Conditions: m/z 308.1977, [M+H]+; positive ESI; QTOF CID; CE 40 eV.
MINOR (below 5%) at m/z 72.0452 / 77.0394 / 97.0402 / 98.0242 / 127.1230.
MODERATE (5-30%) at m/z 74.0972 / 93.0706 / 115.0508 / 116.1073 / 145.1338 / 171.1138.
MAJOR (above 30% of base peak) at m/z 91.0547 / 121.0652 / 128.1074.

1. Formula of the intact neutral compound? C16H25N3O3
2. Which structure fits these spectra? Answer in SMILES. CCC(C)NC(=O)CCNC(=O)NCc1ccccc1OC
